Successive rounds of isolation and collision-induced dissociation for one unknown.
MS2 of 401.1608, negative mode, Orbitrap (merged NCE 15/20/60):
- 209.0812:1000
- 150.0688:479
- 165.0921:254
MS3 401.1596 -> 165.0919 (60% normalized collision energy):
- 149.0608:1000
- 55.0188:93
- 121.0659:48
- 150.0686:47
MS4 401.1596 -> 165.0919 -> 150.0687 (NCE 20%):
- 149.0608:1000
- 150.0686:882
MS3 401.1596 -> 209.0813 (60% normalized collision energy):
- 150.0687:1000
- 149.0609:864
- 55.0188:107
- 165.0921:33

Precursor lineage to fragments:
C22H25O7- -(C12H12O5)-> C10H13O2- -(CH3)-> C9H10O2-
C22H25O7- -(C11H12O3)-> C11H13O4-
{"adduct": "[M-H]-", "formula": "C22H26O7", "class": "Phenylpropanoids and polyketides / Depsides and depsidones", "smiles": "COc1c(C)c(O)c(C)c(C)c1C(=O)Oc1c(C)c(C)c(C(=O)O)c(OC)c1C"}
